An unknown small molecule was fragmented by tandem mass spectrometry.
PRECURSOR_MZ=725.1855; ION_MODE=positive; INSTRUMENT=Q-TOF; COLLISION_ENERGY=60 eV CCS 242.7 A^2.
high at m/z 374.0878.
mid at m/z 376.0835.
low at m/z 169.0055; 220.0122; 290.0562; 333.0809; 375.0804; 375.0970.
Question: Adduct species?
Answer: [2M+Na]+
Question: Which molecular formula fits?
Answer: C16H18ClN3O4
Question: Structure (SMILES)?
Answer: COc1ccc(Cl)cc1C(=O)NCC1CCOC1c1nc(C)no1
